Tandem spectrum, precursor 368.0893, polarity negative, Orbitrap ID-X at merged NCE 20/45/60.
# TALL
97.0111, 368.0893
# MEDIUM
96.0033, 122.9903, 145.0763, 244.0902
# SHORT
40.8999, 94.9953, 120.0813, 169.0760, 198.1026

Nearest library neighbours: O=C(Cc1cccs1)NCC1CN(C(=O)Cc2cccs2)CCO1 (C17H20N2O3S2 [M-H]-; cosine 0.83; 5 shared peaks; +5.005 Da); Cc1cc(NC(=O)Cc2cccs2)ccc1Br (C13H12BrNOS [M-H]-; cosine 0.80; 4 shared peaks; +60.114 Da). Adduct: [M-H]-. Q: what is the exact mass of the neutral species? 369.0970. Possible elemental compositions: C17H21FNO3PS (+0.5 ppm), C19H19N3OS2 (-1.0 ppm), C21H20ClNOS (+3.2 ppm), C9H21ClFN3O9 (+4.2 ppm), C13H15F4N3O5 (+4.9 ppm); 61 CHNOPSFCl formulas within 5 ppm. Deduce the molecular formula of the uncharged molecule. C19H19N3OS2. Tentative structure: Cc1cccc(-n2nc3c(c2NC(=O)Cc2cccs2)CSC3)c1C.
